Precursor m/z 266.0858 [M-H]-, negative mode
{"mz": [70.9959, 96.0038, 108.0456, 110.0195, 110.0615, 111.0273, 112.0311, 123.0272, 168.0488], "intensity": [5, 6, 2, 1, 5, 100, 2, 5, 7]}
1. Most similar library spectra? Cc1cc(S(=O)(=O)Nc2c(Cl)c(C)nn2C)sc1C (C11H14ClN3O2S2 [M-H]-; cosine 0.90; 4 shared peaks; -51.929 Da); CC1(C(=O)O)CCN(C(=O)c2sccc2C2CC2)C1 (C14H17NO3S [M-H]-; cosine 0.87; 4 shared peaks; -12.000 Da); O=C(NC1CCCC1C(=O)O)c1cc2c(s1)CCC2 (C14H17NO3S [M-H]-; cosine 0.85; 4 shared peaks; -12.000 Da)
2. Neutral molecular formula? C13H17NO3S
3. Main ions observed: 168.0488 C8H10NOS-; 111.0273 C6H7S-; 96.0038 C5H4S-
4. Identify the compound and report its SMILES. Cc1cc(C(=O)N2CCCCC2C(=O)O)sc1C
5. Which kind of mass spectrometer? Bruker timsTOF Pro 2
6. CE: 40 eV
7. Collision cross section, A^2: 167.6
